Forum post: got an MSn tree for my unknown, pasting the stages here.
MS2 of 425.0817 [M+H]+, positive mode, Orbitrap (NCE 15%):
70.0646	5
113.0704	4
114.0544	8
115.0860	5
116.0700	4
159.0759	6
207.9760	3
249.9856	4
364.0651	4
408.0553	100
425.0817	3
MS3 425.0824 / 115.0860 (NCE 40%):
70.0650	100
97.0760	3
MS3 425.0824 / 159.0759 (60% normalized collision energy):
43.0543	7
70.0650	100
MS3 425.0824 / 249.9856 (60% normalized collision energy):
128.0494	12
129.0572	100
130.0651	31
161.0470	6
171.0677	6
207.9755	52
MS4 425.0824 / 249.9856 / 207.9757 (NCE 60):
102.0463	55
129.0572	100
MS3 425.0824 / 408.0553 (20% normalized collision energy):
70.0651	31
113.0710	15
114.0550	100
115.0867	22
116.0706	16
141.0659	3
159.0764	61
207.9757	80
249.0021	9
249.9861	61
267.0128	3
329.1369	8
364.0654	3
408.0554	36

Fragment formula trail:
C17H22BrN4O4+, minus C12H11BrN2O3 gives C5H11N2O+
C17H22BrN4O4+, minus C11H11BrN2O gives C6H11N2O3+
C17H22BrN4O4+, minus C6H13N3O3 gives C11H9BrNO+, minus C2H2O gives C9H7BrN+
C17H22BrN4O4+, minus H3N gives C17H19BrN3O4+
{"formula": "C17H21BrN4O4", "smiles": "OC(=O)C(CCCNC(N)=O)NC(=O)CCn1ccc2c(Br)cccc21", "name": "EiM08-12025"}
